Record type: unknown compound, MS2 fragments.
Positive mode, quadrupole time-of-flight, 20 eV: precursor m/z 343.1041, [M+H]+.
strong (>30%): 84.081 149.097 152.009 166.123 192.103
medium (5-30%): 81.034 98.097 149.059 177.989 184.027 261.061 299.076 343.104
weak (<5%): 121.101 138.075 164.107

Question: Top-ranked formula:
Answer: C14H16F2N4O2S
Question: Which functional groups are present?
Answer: urea, piperidine, furan
Question: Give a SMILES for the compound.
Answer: N1(C(=O)Nc2nnc(C(F)F)s2)CCC(C)CC1c1ccco1
